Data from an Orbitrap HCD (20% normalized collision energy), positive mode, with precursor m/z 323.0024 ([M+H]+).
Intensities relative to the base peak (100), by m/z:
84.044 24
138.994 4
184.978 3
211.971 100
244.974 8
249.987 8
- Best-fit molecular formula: C13H11BrN2O3
- Any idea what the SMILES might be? O=C1CCC(N2Cc3c(Br)cccc3C2=O)C(=O)N1
